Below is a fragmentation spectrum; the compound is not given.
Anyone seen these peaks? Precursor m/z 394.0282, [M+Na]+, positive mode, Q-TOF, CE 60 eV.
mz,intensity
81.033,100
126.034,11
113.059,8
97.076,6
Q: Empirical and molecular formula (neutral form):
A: C16H15ClFNO4S
Q: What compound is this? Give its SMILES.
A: O=C(c1c(F)cccc1Cl)N(Cc1ccco1)C1CCS(=O)(=O)C1
